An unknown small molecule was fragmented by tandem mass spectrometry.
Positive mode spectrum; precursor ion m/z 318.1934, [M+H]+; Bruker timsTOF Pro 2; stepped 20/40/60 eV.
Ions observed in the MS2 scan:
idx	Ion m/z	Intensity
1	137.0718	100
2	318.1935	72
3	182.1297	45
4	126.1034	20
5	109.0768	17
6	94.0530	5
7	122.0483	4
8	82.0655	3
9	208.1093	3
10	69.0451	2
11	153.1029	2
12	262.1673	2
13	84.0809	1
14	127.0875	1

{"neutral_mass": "317.1852", "precursor_ion": "C16H24N5O2+", "fragments": "182.1297 C9H16N3O+, 137.0718 C7H9N2O+, 126.1034 C6H12N3+", "formula": "C16H23N5O2", "rdbe": "8", "groups": "amide; piperidine; imidazole", "smiles": "CCc1nc(C2CCCN(C(=O)c3c[nH]c(C(C)C)n3)C2)no1"}
